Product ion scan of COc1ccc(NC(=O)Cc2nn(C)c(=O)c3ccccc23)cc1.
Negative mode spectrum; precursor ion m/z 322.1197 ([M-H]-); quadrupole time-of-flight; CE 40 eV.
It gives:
BIG PEAKS, over 30%: 102.0350 [C7H4N-] 158.0490 [C9H6N2O-] 173.0715 [C10H9N2O-]
MID-SIZE PEAKS, 5 to 30%: 145.0775 [C9H9N2-] 171.0558 [C10H7N2O-]
SMALL PEAKS, up to 5%: 144.0444 [C9H6NO-]
CCS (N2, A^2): 194.2
